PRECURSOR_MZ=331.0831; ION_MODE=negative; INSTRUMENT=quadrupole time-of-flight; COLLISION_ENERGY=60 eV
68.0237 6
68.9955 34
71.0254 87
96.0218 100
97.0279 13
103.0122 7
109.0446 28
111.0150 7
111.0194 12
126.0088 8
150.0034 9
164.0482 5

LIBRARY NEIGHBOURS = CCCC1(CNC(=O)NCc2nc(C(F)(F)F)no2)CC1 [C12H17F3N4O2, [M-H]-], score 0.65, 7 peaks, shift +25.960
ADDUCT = [M-H]-
FORMULA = C13H12F4N4O2
PRECURSOR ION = C13H11F4N4O2-
FRAGMENTS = 150.0034 C4HF3N2O-, 111.0194 C4H3N2O2-, 109.0446 C7H6F-, 71.0254 C2H3N2O-, 68.9955 CF3-
SMILES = O=C(NCCc1ccc(F)cc1)NCc1nc(C(F)(F)F)no1
